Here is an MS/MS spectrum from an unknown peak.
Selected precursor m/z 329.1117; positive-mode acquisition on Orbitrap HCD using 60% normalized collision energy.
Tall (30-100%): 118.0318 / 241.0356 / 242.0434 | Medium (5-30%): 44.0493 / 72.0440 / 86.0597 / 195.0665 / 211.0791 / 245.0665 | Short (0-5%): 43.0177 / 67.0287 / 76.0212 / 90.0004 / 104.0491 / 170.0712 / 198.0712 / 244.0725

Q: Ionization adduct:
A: [M+H]+
Q: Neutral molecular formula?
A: C18H17FN2OS
Q: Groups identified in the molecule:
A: amide; thioether; benzene ring; indole; aryl fluoride
Q: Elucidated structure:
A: c1ccc2[nH]c(-c3ccc(F)cc3)c(SCCNC(C)=O)c2c1
Q: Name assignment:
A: N-[2-[[2-(4-fluorophenyl)-1H-indol-3-yl]sulfanyl]ethyl]acetamide
